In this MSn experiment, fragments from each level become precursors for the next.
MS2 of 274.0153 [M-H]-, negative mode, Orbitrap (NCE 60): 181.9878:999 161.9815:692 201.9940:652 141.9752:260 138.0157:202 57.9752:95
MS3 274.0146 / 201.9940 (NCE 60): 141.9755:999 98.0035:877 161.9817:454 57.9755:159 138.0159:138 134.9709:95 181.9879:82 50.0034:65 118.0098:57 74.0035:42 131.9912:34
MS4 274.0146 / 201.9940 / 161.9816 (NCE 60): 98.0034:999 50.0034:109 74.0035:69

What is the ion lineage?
C11H7F3NO2S-, minus C3H4O2 gives C8H3F3NS-, minus F2H2 gives C8HFNS-
formula	C11H8F3NO2S
smiles	O=C(O)CCc1nc2cc(C(F)(F)F)ccc2s1
